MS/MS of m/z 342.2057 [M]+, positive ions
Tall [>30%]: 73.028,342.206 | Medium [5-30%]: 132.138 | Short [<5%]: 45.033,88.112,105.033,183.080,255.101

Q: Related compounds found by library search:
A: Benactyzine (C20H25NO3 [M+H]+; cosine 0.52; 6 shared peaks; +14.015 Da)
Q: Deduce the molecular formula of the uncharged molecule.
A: C21H28NO3+
Q: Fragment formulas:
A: 183.080 C13H11O+, 132.138 C7H18NO+, 105.033 C7H5O+, 88.112 C5H14N+, 73.028 C3H5O2+
Q: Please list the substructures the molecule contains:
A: ester; alcohol; quaternary ammonium; benzene ring
Q: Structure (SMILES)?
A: CC[N+](C)(CC)CCOC(=O)C(O)(c1ccccc1)c1ccccc1
Q: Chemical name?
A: Methylbenactyzium
Q: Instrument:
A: Orbitrap ID-X
Q: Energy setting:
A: 20% (normalized)
